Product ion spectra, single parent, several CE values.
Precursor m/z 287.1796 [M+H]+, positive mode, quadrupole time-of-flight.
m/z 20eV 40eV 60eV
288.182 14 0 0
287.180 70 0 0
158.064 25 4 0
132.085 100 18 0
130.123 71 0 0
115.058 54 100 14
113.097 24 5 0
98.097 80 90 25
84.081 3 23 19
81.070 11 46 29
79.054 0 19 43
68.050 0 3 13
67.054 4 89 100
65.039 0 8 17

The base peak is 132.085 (C6H14NS+) when the collision energy is low and 67.054 (C5H7+) when it is high.
1. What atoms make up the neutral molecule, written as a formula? C14H26N2O2S
2. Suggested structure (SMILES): COCCC1(CNC(=O)NC2CCCC2SC)CC1
